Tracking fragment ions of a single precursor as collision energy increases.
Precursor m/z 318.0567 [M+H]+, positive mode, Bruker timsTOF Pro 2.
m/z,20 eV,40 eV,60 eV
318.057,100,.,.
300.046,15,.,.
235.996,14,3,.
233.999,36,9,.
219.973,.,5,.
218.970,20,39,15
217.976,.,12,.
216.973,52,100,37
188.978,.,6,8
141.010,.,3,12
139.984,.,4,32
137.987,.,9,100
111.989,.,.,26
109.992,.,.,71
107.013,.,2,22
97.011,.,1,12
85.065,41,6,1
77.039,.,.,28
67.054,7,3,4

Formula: C13H16ClNO4S
Smiles: CS(=O)(=O)c1ccc(Cl)c(C(=O)NCC2CCCO2)c1
